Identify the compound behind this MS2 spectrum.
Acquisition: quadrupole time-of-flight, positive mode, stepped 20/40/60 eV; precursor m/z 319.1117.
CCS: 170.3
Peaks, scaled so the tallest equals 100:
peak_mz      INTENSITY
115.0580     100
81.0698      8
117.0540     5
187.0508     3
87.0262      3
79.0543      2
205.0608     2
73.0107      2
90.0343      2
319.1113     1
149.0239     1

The [M+H]+ assignment implies a neutral mass of 319.1117 - 1.0073 = 318.1044 Da.
Accurate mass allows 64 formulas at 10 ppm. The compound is C16H18N2O3S (+1.9 ppm, 9 rings plus double bonds).
Which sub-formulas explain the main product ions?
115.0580 C6H11S+, loss of C10H8N2O3
81.0698 C6H9+, loss of C10H10N2O3S
Assign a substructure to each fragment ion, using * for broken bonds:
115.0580 *CC1CCSCC1
Everything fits Cc1nnc(-c2cccc(C(=O)OCC3CCSCC3)c2)o1, a C16H18N2O3S molecule.
